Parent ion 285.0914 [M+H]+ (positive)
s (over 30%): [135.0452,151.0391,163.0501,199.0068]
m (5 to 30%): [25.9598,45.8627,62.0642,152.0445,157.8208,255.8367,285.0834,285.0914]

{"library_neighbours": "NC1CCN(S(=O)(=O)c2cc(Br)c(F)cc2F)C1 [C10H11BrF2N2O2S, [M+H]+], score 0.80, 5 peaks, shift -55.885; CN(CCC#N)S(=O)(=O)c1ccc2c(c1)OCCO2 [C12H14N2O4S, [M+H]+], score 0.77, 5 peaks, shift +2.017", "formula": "C12H16N2O4S", "groups": "primary amine, sulfonamide, benzene ring, pyrrolidine", "smiles": "NC1CCN(S(=O)(=O)c2ccc3c(c2)OCCO3)C1", "instrument": "Bruker timsTOF Pro 2", "collision_energy": "20/40/60 eV combined", "ccs": "244.2"}
